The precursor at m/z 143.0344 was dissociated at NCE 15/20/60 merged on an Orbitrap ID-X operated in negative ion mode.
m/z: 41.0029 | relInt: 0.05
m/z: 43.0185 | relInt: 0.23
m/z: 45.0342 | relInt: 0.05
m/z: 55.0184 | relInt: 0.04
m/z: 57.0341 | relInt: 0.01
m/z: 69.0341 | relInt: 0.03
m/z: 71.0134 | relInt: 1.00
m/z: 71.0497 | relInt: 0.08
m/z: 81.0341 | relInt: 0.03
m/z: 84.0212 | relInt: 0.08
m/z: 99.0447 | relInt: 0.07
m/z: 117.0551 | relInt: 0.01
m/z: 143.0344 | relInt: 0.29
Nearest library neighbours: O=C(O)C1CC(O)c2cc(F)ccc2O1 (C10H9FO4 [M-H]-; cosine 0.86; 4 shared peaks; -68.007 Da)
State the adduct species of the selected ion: [M-H]-
Possible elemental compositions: C6H8O4 (-4.0 ppm)
Which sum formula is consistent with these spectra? C6H8O4
Major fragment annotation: 99.0447 C5H7O2-; 84.0212 C4H4O2-; 71.0497 C4H7O-; 71.0134 C3H3O2-; 43.0185 C2H3O-
RDBE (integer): 3
What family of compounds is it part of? Fatty Acyls / Fatty acid esters
NP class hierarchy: Fatty acids > Fatty esters > Wax monoesters
Annotation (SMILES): CCOC(=O)C=CC(=O)O
Known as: Monoethyl
Known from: Vaccinium macrocarpon
